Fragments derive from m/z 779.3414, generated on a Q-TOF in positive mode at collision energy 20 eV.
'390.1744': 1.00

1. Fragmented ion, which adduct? [2M+H]+
2. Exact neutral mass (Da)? 389.1663
3. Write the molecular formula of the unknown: C19H21F2N5O2
